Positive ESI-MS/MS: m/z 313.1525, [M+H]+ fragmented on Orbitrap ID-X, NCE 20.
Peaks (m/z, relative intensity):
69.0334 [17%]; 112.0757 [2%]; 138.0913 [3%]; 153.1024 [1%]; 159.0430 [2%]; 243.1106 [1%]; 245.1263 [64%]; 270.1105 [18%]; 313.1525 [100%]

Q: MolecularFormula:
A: C16H19F3N2O
Q: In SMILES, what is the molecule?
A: O=C(C1CC1)N1CCN(Cc2ccc(C(F)(F)F)cc2)CC1
